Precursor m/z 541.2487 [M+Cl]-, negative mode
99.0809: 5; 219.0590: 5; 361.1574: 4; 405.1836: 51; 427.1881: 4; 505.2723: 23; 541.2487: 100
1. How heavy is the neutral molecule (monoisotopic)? 506.2814
2. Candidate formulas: C27H39FN2O6 (+0.2 ppm), C31H34N6O (-0.2 ppm), C20H39FN8O4S (-1.2 ppm), C27H42N2O5S (-4.2 ppm), C24H44Cl2F4N2 (-4.9 ppm); 93 CHNOPSFCl formulas within 5 ppm
3. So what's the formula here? C27H42N2O5S
4. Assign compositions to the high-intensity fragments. 505.2723 C27H41N2O5S-
5. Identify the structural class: Macrolides and analogues / Epothilones and analogues
6. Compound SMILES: CC(=Cc1csc(C)n1)C1CC2OC2(C)CCCC(C)C(O)C(C)C(=O)C(C)(C)C(O)CC(=O)N1
7. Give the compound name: Ixabepilone
8. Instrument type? Orbitrap ID-X
9. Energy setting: NCE 20/30/60 merged
